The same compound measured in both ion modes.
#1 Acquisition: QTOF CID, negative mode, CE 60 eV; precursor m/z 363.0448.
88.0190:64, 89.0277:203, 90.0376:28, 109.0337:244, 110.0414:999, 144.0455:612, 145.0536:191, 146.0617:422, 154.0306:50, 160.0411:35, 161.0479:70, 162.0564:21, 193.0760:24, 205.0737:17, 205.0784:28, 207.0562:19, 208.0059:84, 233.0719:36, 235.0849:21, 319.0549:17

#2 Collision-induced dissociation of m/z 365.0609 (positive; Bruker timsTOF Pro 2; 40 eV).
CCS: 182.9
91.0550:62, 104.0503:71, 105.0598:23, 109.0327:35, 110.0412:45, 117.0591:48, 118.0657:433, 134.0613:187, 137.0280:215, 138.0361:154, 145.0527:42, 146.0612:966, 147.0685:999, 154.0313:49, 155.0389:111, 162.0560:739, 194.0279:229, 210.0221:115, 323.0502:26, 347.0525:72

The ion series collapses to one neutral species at 364.0521 from 363.0448 as [M-H]-, 364.0536 from 365.0609 as [M+H]+.
Formula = C16H13FN2O5S
Fragments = from the [M+H]+ precursor, 347.0525 C16H12FN2O4S+, 210.0221 C9H8NO3S+, 154.0313 C7H8NOS+, 138.0361 C7H8NS+, 118.0657 C8H8N+
Smiles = O=C1CCc2cc(S(=O)(=O)Nc3cc(C(=O)O)ccc3F)ccc2N1
